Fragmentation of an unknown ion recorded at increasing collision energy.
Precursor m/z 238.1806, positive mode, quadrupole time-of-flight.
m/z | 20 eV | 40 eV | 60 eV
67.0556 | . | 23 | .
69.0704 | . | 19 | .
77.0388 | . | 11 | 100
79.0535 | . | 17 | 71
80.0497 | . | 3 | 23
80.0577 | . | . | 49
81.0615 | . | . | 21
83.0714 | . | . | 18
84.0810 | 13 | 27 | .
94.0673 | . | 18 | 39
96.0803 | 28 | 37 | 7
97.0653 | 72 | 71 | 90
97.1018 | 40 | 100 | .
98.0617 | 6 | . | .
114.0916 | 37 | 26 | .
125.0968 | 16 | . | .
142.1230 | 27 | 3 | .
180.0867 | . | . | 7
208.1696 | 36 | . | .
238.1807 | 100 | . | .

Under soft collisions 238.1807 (C14H24NO2+) leads; under hard collisions 77.0388 (C6H5+) leads.
- Which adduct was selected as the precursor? [M+H-H2O]+
- Main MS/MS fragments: 208.1696 C13H22NO+; 142.1230 C8H16NO+; 125.0968 C8H13O+; 114.0916 C6H12NO+; 97.1018 C7H13+; 97.0653 C6H9O+; 96.0803 C6H10N+; 84.0810 C5H10N+
- Suggest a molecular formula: C14H25NO3
- Give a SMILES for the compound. O=C(CC1CCCCC1)NCC1(O)CCOCC1
